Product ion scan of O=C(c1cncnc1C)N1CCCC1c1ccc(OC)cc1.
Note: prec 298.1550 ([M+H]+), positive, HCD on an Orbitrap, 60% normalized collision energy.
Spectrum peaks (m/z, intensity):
dominant (> 30 %):
66.034, 91.054, 93.044, 94.028, 121.039, 176.107
intermediate (5–30 %):
146.072, 161.083
